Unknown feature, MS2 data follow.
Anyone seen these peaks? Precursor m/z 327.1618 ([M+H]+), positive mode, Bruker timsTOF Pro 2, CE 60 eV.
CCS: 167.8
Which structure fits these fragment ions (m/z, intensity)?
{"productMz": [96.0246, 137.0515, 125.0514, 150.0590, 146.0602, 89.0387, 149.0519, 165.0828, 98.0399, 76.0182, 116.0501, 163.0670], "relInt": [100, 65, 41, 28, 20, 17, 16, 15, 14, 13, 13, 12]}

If [M+H]+ is correct, the neutral compound is 327.1618 - 1.0073 = 326.1545 Da.
Mass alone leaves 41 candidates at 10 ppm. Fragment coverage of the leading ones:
C18H19FN4O +0.7 ppm, 100%
C15H20F2N4O2 -2.8 ppm, 100%
C16H24FN2O2P -4.4 ppm, 100%
C11H16F2N10 +5.4 ppm, 100%
Both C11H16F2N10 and C18H19FN4O rationalize the MS/MS pattern to the same extent, and the correct formula is C18H19FN4O (+0.7 ppm, RDBE 11).
Subformula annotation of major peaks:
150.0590 C8H7FN2+, loss of C10H13N2O
146.0602 C9H8NO+, loss of C9H12FN3
137.0515 C7H6FN2+, loss of C11H14N2O
125.0514 C6H6FN2+, loss of C12H14N2O
96.0246 C5H3FN+, loss of C13H17N3O
The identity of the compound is COc1cc(CNC2CCN(c3ncccc3F)C2)ccc1C#N, formula C18H19FN4O.
